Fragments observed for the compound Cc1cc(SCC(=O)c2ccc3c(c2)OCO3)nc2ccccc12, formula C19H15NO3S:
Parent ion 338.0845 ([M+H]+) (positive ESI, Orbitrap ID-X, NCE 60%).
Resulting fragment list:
149.0230;100 [C8H5O3+] 135.0437;93 [C8H7O2+] 188.0526;55 [C11H10NS+] 175.0448;38 [C10H9NS+] 160.0754;36 142.0649;19 [C10H8N+] 79.0539;10 [C6H7+] 133.0281;9 [C8H5O2+] 121.0280;8 [C7H5O2+] 115.0539;7 95.0488;6 [C6H7O+] 105.0331;6 [C7H5O+] 65.0383;5 [C5H5+] 172.0754;4 139.0387;4 189.0604;4 [C11H11NS+] 77.0383;3 [C6H5+] 176.0524;3 [C10H10NS+] 144.0805;3 [C10H10N+] 320.0745;2 [C19H14NO2S+]
